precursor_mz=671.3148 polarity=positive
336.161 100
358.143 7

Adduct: [2M+H]+
Formula: C18H22FNO4
Fragments: 336.161 C18H23FNO4+
Instrument: Bruker timsTOF Pro 2
Collision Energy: 20 eV
Ccs: 246.7
